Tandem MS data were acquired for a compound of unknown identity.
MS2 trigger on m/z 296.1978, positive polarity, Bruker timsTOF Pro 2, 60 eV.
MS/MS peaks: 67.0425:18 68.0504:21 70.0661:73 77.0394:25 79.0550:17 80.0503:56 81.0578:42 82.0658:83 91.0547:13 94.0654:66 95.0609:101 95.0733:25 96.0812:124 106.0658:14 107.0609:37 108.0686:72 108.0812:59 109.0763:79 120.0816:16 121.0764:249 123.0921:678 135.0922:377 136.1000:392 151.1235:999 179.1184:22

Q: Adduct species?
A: [M+H]+
Q: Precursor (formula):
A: C15H26N3O3+
Q: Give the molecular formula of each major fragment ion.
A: 151.1235 C9H15N2+; 136.1000 C8H12N2+; 135.0922 C8H11N2+; 123.0921 C7H11N2+; 121.0764 C7H9N2+; 109.0763 C6H9N2+; 96.0812 C6H10N+; 82.0658 C5H8N+
Q: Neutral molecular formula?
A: C15H25N3O3
Q: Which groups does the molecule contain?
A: carboxylic acid; amide; pyrazole
Q: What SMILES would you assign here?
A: CCCN(CC(=O)O)C(=O)Cc1c(CC)nn(C)c1CC
